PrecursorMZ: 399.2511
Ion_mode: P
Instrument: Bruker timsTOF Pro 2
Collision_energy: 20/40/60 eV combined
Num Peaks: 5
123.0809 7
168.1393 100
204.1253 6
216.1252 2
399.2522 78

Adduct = [M+H]+
Neutral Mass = 398.2430
Fragments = 204.1253 C10H14N5+, 168.1393 C10H18NO+, 123.0809 C8H11O+
Formula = C21H30N6O2
Smiles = Cc1cc(C)nc(-n2nc(C)cc2NC(=O)CN2CCCC3(CCOCC3)C2)n1
